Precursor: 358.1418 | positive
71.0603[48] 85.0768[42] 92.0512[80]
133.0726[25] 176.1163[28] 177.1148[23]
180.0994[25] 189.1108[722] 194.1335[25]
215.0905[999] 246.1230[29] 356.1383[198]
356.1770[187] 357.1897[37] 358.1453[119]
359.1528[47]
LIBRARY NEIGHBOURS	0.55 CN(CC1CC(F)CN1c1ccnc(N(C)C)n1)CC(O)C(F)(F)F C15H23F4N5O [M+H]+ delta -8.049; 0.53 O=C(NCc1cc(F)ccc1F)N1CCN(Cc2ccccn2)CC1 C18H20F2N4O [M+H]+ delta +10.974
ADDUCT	[M+Na]+
FORMULA	C14H21N7OS
PRECURSOR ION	C14H21N7NaOS+
SMILES	CCCc1nnc(NC(=O)NCc2nnc3n2CCCCC3)s1
INSTRUMENT	Bruker timsTOF Pro 2
COLLISION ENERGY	20 eV
CCS	190.7
